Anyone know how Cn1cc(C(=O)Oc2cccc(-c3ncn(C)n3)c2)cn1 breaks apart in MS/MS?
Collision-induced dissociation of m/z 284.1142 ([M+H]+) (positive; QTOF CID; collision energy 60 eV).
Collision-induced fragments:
MINOR (up to 5%): 81.045 135.056. MODERATE (5 to 30%): 82.029 120.045 176.083. MAJOR (over 30%): 109.040.
CCS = 173.5
